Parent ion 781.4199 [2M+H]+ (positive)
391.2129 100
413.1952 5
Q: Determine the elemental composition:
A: C23H26N4O2
Q: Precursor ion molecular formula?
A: C46H53N8O4+
Q: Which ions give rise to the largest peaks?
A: 391.2129 C23H27N4O2+
Q: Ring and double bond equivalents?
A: 13
Q: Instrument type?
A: Bruker timsTOF Pro 2
Q: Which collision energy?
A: 20 eV
Q: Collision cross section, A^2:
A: 275.5
